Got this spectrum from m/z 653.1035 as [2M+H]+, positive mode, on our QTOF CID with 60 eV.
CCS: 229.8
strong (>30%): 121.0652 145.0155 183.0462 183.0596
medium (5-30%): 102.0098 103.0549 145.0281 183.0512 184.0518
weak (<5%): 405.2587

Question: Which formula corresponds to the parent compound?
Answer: C14H15ClN2O3S
Question: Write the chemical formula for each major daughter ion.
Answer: 145.0155 C5H6ClN2O+, 103.0549 C8H7+, 102.0098 C4H5ClN+
Question: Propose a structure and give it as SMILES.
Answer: CC(NC(=O)c1cc(Cl)c[nH]1)c1ccc(S(C)(=O)=O)cc1
Question: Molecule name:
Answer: 4-chloro-N-[1-(4-methanesulfonylphenyl)ethyl]-1H-pyrrole-2-carboxamide
